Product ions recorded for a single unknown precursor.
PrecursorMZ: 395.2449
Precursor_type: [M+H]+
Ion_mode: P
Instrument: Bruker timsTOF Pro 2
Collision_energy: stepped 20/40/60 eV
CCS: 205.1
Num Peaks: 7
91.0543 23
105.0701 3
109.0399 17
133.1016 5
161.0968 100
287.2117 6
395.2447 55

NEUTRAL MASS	394.2369
FRAGMENTS	287.2117 C18H27N2O+; 161.0968 C11H13O+; 133.1016 C10H13+; 109.0399 C5H5N2O+; 91.0543 C7H7+
FORMULA	C23H30N4O2
SMILES	CCCCc1ccc(C(=O)N2CCC3(CCN(C(=O)c4cc(C)n[nH]4)C3)C2)cc1
